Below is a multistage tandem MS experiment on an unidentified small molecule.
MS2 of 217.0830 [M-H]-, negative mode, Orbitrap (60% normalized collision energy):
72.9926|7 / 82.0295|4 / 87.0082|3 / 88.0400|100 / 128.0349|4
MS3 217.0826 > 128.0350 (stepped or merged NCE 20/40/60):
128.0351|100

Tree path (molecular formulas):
C8H13N2O5- -(C3H7NO2)-> C5H6NO3-
formula	C8H14N2O5
name	Gamma-Glutamylalanine
smiles	C(C)(NC(=O)CCC(N)C(=O)O)C(=O)O
